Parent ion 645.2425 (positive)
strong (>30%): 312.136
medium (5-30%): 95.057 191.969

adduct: [2M+Na]+
formula: C17H17N3O3
smiles: COC(=O)C1CCc2nnc(-c3cc4ccccc4o3)n2CC1
instrument: Bruker timsTOF Pro 2
collision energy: 20 eV
ccs: 292.2
